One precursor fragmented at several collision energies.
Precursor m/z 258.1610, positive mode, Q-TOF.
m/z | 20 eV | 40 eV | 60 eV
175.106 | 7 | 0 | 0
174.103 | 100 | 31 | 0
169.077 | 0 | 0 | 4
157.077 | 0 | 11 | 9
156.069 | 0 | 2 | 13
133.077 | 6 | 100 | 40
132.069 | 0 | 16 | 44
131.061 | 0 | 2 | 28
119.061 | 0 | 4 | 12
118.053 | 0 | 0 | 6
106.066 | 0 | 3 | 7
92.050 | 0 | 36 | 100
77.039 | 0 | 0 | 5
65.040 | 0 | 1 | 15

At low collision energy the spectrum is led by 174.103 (C10H12N3+); at high energy, 92.050 (C6H6N+) takes over.
Question: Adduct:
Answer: [M+H]+
Question: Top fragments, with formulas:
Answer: 174.103 C10H12N3+, 157.077 C10H9N2+, 156.069 C10H8N2+, 92.050 C6H6N+, 65.040 C5H5+
Question: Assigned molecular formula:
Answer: C15H19N3O
Question: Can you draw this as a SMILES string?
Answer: CCCCC(=O)Nc1ccccc1-n1ccc(C)n1
